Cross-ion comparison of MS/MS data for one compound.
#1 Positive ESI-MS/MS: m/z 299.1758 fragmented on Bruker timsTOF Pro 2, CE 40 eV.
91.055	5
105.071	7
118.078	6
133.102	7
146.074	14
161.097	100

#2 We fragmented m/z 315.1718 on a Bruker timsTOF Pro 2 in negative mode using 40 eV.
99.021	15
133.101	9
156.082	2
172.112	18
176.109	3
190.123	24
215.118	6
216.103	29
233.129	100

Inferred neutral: 316.1791 from 299.1758 as [M+H-H2O]+; 316.1791 from 315.1718 as [M-H]-
Formula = C18H24N2O3
Fragments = from the [M-H]- precursor, 233.129 C13H17N2O2-; 216.103 C13H14NO2-; 190.123 C12H16NO-; 133.101 C10H13-; 99.021 C3H3N2O2-
Smiles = C#CCC(CO)NC(=O)CNC(=O)c1ccc(C(C)(C)C)cc1
Name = 2-[(4-tert-butylphenyl)formamido]-N-(1-hydroxypent-4-yn-2-yl)acetamide
